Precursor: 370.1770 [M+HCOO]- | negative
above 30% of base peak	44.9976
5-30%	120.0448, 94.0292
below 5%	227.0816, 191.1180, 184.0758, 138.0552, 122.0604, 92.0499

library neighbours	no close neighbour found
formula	C19H23N3O2
rdbe	10
name	N-BENZYL-6-OXO-1-[2-(PYRROLIDIN-1-YL)ETHYL]-1,6-DIHYDROPYRIDINE-3-CARBOXAMIDE
smiles	O=C(NCc1ccccc1)c1ccc(=O)n(CCN2CCCC2)c1
instrument	Orbitrap ID-X
collision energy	NCE 60%
